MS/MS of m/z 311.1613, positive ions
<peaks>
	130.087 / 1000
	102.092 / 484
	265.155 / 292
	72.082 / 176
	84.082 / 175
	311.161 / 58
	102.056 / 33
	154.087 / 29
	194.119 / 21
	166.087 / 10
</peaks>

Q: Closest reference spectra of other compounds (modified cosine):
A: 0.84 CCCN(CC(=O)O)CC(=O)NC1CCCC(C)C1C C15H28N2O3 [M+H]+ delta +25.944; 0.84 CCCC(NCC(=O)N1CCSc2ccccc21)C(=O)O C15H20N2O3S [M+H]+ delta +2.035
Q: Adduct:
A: [M+H]+
Q: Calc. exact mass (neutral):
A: 310.1529
Q: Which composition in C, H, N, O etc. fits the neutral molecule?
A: C15H22N2O5
Q: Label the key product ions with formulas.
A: 265.155 C14H21N2O3+; 130.087 C6H12NO2+; 102.092 C5H12NO+
Q: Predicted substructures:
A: carboxylic acid; amide; methoxy; tertiary amine; benzene ring
Q: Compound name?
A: 2-({[(3,5-dimethoxyphenyl)carbamoyl]methyl}(methyl)amino)butanoic acid
Q: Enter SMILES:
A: CCC(C(=O)O)N(C)CC(=O)Nc1cc(OC)cc(OC)c1
Q: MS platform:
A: Bruker timsTOF Pro 2
Q: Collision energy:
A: 20/40/60 eV combined
Q: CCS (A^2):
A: 176.1
